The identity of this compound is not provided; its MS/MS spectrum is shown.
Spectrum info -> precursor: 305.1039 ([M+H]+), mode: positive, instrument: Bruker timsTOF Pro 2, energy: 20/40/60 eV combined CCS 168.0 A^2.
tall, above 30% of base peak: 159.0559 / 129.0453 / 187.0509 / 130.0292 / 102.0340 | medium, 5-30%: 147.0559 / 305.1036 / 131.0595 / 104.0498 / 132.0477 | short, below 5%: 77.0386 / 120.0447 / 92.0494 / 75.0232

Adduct [M+H]+ -> M = 305.1039 - 1.0073 = 304.0966 Da
Candidates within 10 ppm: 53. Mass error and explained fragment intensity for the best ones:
C14H13FN4O3 -1.8 ppm, 96%
C17H12N4O2 +2.0 ppm, 96%
C15H17N2O3P -3.5 ppm, 96%
Parsimony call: C17H12N4O2 (+2.0 ppm, RDBE 14) beats C14H13FN4O3, which covers the fragments equally but needs more heteroatom kinds.
Explaining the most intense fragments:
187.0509 C10H7N2O2+, loss of C7H6N2
159.0559 C9H7N2O+, loss of C8H6N2O
147.0559 C8H7N2O+, loss of C9H6N2O
131.0595 C8H7N2+, loss of C9H6N2O2
130.0292 C8H4NO+, loss of C9H9N3O
129.0453 C8H5N2+, loss of C9H8N2O2
104.0498 C7H6N+, loss of C10H7N3O2
102.0340 C7H4N+, loss of C10H9N3O2
77.0386 C6H5+, loss of C11H8N4O2; phenyl
Verdict: N-(2-cyanophenyl)-2-(4-oxo-3,4-dihydroquinazolin-3-yl)acetamide, formula C17H12N4O2, SMILES N#Cc1ccccc1NC(=O)Cn1cnc2ccccc2c1=O.
